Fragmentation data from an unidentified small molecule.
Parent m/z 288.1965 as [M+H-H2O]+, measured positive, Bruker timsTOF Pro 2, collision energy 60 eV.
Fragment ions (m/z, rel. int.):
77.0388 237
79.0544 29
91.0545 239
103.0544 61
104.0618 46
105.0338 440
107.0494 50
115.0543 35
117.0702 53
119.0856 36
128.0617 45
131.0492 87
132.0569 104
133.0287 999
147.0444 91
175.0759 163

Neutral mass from [M+H-H2O]+: 288.1965 + 17.0033 = 305.1998 Da.
Tolerance 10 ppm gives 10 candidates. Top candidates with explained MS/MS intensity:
C11H27N7OS 0.0 ppm, 31%
C18H27NO3 +2.3 ppm, 100%
C11H24FN7O2 +7.3 ppm, 29%
Final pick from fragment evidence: C18H27NO3, at +2.3 ppm, RDBE 6.
Breaking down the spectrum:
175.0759 C11H11O2+, loss of C7H15N
133.0287 C8H5O2+, loss of C10H21N
132.0569 C9H8O+, loss of C9H18NO
131.0492 C9H7O+, loss of C9H19NO
105.0338 C7H5O+, loss of C11H21NO; benzoyl
91.0545 C7H7+, loss of C11H19NO2
77.0388 C6H5+, loss of C12H21NO2; phenyl
Which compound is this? N-[(3S)-2-hydroxy-2,4-dimethylpentan-3-yl]-3,3-dimethyl-2,3-dihydro-1-benzofuran-7-carboxamide, C18H27NO3, SMILES CC(C)C(NC(=O)c1cccc2c1OCC2(C)C)C(C)(C)O.
